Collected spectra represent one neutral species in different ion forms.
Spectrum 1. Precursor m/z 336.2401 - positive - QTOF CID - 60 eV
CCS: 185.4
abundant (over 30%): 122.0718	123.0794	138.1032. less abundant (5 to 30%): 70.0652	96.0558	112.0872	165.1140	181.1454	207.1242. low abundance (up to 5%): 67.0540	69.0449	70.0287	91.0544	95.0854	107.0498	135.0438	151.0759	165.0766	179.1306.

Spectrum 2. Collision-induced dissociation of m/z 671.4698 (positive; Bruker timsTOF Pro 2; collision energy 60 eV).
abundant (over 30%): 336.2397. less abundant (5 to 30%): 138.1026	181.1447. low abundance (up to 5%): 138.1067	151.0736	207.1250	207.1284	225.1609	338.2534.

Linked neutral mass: 335.2328 from 336.2401 as [M+H]+, 335.2313 from 671.4698 as [2M+H]+
1. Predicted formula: C17H29N5O2
2. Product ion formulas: from the [2M+H]+ precursor, 336.2397 C17H30N5O2+, 181.1447 C9H17N4+, 138.1026 C7H12N3+
3. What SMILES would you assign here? CC1CC(CNC(=O)N2CCn3c(C(C)C)nnc3C2C)CCO1
